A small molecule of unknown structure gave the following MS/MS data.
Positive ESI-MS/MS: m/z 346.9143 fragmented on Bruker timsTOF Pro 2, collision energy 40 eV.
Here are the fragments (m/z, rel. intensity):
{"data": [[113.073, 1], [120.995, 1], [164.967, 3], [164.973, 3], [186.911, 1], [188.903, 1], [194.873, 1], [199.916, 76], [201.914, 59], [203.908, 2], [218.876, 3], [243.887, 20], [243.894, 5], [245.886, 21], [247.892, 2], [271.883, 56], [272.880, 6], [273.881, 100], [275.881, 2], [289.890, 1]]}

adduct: [M+H]+
neutral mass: 345.9081
precursor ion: C10H8BrN2O3S2+
fragments: 271.883 C8H3BrNOS2+; 243.887 C7H3BrNS2+
formula: C10H7BrN2O3S2
rdbe: 8
groups: ester, amide, thiophene, thiazole, aryl bromide
smiles: NC(=O)COC(=O)c1csc(-c2cc(Br)cs2)n1
